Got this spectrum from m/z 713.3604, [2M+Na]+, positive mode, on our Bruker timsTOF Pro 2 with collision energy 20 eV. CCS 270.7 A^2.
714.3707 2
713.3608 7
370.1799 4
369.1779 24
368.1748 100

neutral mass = 345.1853
formula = C19H24FN3O2
fragments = 368.1748 C19H24FN3NaO2+
